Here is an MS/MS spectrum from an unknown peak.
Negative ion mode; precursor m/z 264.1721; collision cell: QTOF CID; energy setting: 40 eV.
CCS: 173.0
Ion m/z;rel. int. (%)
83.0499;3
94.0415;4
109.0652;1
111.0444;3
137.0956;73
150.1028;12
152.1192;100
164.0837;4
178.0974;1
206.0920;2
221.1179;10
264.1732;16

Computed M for [M-H]-: 264.1721 + 1.0073 = 265.1794
A 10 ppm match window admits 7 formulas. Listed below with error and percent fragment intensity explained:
C7H23N9S -1.3 ppm, 41%
C14H23N3O2 +1.3 ppm, 100%
C11H24FN3O3 -3.0 ppm, 36%
C9H24ClN7 +4.5 ppm, 10%
C7H20FN9O +7.1 ppm, 97%
Of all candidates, C14H23N3O2 explains the product ions best (+1.3 ppm, RDBE 5).
Working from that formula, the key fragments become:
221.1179 C11H15N3O2-, loss of C3H7
164.0837 C8H10N3O-, loss of C6H12O
152.1192 C8H14N3-, loss of C6H8O2
150.1028 C8H12N3-, loss of C6H10O2
94.0415 C4H4N3-, loss of C10H18O2
83.0499 C5H7O-, loss of C9H15N3O
Fragment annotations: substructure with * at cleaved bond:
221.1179 *Cc1cc(NC(=O)C2CCOCC2)n(C)n1
152.1192 *Nc1cc(CC(C)C)nn1C
150.1028 *Nc1cc(CC(C)C)nn1C
94.0415 *Nc1cc(*)nn1C
Final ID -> CC(C)Cc1cc(NC(=O)C2CCOCC2)n(C)n1 | C14H23N3O2
